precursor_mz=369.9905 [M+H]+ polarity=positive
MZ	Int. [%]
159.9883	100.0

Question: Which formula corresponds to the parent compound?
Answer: C14H12ClN3OS3
Question: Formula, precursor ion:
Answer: C14H13ClN3OS3+
Question: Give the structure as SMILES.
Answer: O=C(CSC1=NCCS1)Nc1nc(-c2ccc(Cl)cc2)cs1
Question: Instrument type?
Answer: Orbitrap ID-X
Question: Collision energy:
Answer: NCE 20
